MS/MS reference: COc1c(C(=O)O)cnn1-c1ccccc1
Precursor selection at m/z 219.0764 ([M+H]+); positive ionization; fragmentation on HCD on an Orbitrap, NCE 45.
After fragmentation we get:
# m/z;Abund;label
104.0494;0.49;
116.0494;0.47;
117.0572;0.47;
119.0603;0.71;
131.0603;0.84;C8H7N2+
132.0443;0.52;
132.0681;0.68;C8H8N2+
133.0522;0.94;
144.0443;0.67;C9H6NO+
159.0552;0.58;C9H7N2O+
160.0630;1.00;C9H8N2O+
186.0423;0.97;C10H6N2O2+
